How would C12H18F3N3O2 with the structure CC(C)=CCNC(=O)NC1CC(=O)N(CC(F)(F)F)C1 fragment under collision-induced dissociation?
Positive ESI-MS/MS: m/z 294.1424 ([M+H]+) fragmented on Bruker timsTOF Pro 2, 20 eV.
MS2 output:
73.0402 8 C2H5N2O+
129.1026 76 C6H13N2O+
166.0478 81 C6H7F3NO+
183.0745 18 C6H10F3N2O+
209.0536 44 C7H8F3N2O2+
226.0800 21 C7H11F3N3O2+
238.0802 80 C8H11F3N3O2+
294.1427 100 C12H19F3N3O2+
Ion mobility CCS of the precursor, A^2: 162.8
